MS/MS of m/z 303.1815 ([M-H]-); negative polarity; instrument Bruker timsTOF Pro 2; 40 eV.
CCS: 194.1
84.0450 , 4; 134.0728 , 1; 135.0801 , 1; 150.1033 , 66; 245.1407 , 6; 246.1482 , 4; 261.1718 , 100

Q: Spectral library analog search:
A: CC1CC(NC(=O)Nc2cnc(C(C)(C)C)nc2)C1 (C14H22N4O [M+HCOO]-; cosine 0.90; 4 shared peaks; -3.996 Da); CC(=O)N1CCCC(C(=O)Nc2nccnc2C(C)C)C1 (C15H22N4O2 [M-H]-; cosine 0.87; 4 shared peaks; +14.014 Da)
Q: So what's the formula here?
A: C16H24N4O2
Q: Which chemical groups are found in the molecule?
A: amide; piperidine; pyrimidine
Q: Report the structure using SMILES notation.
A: CC(=O)N1CCCC(C(=O)Nc2cnc(C(C)(C)C)nc2)C1
Q: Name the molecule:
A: 1-acetyl-N-(2-tert-butylpyrimidin-5-yl)piperidine-3-carboxamide
